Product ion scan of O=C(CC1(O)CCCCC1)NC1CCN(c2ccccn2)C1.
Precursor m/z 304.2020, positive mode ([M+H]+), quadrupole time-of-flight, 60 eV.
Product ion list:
147.092 -- 100 "C9H11N2+"; 78.034 -- 88 "C5H4N+"; 95.086 -- 65 "C7H11+"; 132.068 -- 60 "C8H8N2+"; 119.061 -- 46 "C7H7N2+"; 107.061 -- 42 "C6H7N2+"; 67.055 -- 29 "C5H7+"; 131.061 -- 26 "C8H7N2+"; 145.076 -- 25 "C9H9N2+"; 81.070 -- 20 "C6H9+"; 93.070 -- 18 "C7H9+"; 118.065 -- 14 "C8H8N+"; 79.054 -- 11 "C6H7+"; 105.045 -- 11 "C6H5N2+"; 130.065 -- 11 "C9H8N+"; 95.061 -- 10 "C5H7N2+"; 77.039 -- 10; 164.118 -- 6 "C9H14N3+"; 91.055 -- 6
